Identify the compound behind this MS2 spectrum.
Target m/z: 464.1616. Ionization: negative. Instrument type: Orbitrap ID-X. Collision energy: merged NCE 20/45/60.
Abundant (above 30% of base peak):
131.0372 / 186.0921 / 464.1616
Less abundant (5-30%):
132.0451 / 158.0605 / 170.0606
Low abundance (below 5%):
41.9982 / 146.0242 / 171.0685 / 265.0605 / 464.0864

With [M-H]- as the ion type, we get M = 464.1616 + 1.0073 = 465.1689.
A 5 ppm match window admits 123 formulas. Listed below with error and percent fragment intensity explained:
C28H23N3O4 0.0 ppm, 100%
C20H24F5N3O4 +0.4 ppm, 100%
C18H21F2N9O4 +0.9 ppm, 100%
C20H27N5O6S +1.4 ppm, 100%
C15H22F3N9O5 -1.6 ppm, 100%
Fragment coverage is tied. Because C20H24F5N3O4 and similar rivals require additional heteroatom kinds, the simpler C28H23N3O4 is chosen (0.0 ppm; RDBE 19).
Top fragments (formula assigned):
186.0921 C12H12NO-, loss of C16H10N2O3
171.0685 C11H9NO-, loss of C17H13N2O3
170.0606 C11H8NO-, loss of C17H14N2O3
158.0605 C10H8NO-, loss of C18H14N2O3
146.0242 C8H4NO2-, loss of C20H18N2O2
132.0451 C8H6NO-, loss of C20H16N2O3
131.0372 C8H5NO-, loss of C20H17N2O3
The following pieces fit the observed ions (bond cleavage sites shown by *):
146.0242 *N1C(=O)c2ccccc2C1=O
132.0451 *C1C(=O)Nc2ccccc21
131.0372 *C1C(=O)Nc2ccccc21
We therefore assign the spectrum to O=C1Nc2ccccc2C1C1CCN(C(=O)c2cccc(N3C(=O)c4ccccc4C3=O)c2)CC1, a compound of formula C28H23N3O4.
